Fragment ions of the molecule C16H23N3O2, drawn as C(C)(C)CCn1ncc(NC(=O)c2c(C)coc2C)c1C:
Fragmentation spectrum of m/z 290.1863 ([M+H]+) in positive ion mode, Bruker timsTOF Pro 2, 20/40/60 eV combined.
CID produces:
m/z & Int. & Ion \\
97.0650 & 7 & C6H9O+ \\
110.0715 & 2 & C5H8N3+ \\
123.0445 & 75 & C7H7O2+ \\
166.1346 & 3 & C9H16N3+ \\
220.1086 & 14 & C11H14N3O2+ \\
290.1872 & 100 & C16H24N3O2+ \\
